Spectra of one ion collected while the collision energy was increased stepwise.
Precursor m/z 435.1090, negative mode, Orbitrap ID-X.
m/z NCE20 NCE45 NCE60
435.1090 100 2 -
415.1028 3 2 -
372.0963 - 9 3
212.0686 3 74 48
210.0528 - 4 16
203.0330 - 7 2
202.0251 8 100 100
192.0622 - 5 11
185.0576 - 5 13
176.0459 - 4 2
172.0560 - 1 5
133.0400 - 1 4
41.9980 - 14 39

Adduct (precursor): [M-H]-. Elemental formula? C20H16F4N4O3. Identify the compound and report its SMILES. Cc1cc(C(=O)N2CCC(F)(c3cccc(C(F)(F)F)c3)C2)nc2[nH]c(=O)[nH]c(=O)c12.
